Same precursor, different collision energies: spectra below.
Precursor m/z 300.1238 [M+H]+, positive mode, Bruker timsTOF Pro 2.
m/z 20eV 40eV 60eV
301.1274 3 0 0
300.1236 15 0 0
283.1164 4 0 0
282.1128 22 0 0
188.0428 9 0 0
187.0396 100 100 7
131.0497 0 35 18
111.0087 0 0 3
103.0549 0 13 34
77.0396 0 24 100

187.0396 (C11H7O3+) is most intense at low collision energy but is overtaken by 77.0396 (C6H5+) at high collision energy.
{"formula": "C17H17NO4", "smiles": "C1N(C(=O)c2ccc(Oc3ccccc3)o2)CC(O)C12CC2"}
